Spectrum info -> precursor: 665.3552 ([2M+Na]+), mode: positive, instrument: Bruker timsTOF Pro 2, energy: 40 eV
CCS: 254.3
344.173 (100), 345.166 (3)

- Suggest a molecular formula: C20H23N3O
- IHD? 11
